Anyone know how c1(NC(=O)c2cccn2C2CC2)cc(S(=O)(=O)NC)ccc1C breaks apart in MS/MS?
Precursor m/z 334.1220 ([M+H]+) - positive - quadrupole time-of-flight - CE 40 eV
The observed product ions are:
77.0388[6] = C6H5+
79.0546[14]
80.0498[17] = C5H6N+
93.0583[9] = C6H7N+
106.0660[49] = C7H8N+
108.0813[47] = C7H10N+
120.0813[5]
131.0733[9]
134.0610[100] = C8H8NO+
144.0818[19]
146.0971[12]
172.0761[12]
184.0764[10] = C12H10NO+
196.1004[7]
197.0767[8]
198.0792[9] = C12H10N2O+
221.1077[6] = C15H13N2+
223.0861[13] = C14H11N2O+
224.0934[11] = C14H12N2O+
238.1107[7] = C15H14N2O+
Collision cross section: 181.1
